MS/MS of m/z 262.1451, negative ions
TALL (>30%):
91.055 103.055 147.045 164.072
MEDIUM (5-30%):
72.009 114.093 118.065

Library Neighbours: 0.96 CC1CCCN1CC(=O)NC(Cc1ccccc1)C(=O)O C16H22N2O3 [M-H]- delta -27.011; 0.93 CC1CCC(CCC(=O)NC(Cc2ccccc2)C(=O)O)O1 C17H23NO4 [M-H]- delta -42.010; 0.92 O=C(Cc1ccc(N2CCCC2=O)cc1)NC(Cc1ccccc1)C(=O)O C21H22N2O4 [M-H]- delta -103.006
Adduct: [M-H]-
Neutral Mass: 263.1521
Candidate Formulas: C15H21NO3 (+0.9 ppm), C12H22FNO4 (-3.5 ppm), C8H18FN7O2 (+6.7 ppm); 8 CHNOPSFCl formulas within 10 ppm
Formula: C15H21NO3
Fragments: 164.072 C9H10NO2-; 147.045 C9H7O2-; 118.065 C8H8N-; 114.093 C6H12NO-; 103.055 C8H7-; 91.055 C7H7-; 72.009 C2H2NO2-
Groups: carboxylic acid, amide, benzene ring
Smiles: CC(C)CCC(=O)NC(Cc1ccccc1)C(=O)O
Instrument: Bruker timsTOF Pro 2
Collision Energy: 40 eV
Ccs: 166.7
